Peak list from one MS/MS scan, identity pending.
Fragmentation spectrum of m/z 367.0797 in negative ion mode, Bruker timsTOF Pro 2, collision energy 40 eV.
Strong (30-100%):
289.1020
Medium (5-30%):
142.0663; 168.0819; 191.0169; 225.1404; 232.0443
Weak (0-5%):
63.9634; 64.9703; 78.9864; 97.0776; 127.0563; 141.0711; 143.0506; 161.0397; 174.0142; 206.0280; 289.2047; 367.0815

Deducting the [M-H]- adduct from the precursor gives 367.0797 + 1.0073 = 368.0870 Da.
Neutral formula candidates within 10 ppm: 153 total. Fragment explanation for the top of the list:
C15H18FN4O2PS -0.6 ppm, 99%
C8H22ClFN6O3S2 +0.7 ppm, 92%
C16H18ClFN4OS -1.1 ppm, 92%
C16H20N2O4S2 +1.4 ppm, 98%
Coverage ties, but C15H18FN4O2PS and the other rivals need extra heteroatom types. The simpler C16H20N2O4S2 is right (+1.4 ppm; RDBE 8).
Major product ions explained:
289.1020 C15H17N2O2S-, loss of CH2O2S
232.0443 C12H10NO2S-, loss of C4H9NO2S
206.0280 C10H8NO2S-, loss of C6H11NO2S
174.0142 C10H6OS-, loss of C6H13N2O3S
Rough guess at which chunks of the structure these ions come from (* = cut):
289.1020 *N1CCC(NS(=O)(=O)c2ccc3ccccc3c2)CC1
206.0280 *NS(=O)(=O)c1ccc2ccccc2c1
Answer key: N-(1-methanesulfonylpiperidin-4-yl)naphthalene-2-sulfonamide (C16H20N2O4S2); SMILES C1CC(NS(=O)(=O)c2ccc3ccccc3c2)CCN1S(C)(=O)=O
